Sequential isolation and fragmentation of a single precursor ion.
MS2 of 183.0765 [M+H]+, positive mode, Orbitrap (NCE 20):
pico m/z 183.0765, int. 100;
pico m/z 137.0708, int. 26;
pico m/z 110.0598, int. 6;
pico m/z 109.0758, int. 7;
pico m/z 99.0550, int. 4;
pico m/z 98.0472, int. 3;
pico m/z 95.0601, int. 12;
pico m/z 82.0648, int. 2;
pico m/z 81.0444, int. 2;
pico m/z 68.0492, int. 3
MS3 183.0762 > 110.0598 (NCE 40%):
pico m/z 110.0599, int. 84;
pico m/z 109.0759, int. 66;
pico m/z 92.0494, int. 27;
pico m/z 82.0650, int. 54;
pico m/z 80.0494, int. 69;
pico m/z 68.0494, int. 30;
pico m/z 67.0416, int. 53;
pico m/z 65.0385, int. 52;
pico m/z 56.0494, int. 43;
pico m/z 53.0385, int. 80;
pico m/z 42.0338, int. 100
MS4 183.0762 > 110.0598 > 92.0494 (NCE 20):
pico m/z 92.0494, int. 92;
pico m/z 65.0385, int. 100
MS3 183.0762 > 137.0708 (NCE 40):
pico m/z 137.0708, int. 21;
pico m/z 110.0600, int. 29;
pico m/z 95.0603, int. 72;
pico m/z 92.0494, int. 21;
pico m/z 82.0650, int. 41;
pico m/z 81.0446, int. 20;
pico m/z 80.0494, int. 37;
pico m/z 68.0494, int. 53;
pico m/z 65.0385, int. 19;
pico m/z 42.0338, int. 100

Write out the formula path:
C8H11N2O3+ -(CH2O2)-> C7H9N2O+
1. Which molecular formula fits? C8H10N2O3
2. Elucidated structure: Cn1cc(OC2(C(=O)O)CC2)cn1
